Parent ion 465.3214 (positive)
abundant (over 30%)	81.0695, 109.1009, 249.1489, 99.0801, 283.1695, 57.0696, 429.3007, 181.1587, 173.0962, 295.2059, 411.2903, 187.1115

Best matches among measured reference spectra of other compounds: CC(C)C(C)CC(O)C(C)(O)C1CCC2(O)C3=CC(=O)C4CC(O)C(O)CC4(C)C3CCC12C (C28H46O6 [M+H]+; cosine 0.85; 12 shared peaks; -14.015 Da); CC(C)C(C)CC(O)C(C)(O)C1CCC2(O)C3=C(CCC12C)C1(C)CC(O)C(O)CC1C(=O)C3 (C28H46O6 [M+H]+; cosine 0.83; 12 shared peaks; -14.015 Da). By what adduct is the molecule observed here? [M+H]+. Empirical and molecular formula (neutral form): C27H44O6. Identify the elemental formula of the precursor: C27H45O6+. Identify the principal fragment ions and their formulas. 249.1489 C15H21O3+, 109.1009 C8H13+, 81.0695 C6H9+. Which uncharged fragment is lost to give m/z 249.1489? C12H24O3. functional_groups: ketone; alcohol; steroid-type tetracycle. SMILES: OC(CCC(C)C)C(C)(O)C1CCC2(O)C3=CC(=O)C4CC(O)C(O)CC4(C)C3CCC12C. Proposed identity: Ponasterone A. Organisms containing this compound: Taxus cuspidata, Taxus brevifolia, Pteridium aquilinum, Taxus wallichiana and others. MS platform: Orbitrap ID-X. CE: 30% (normalized).
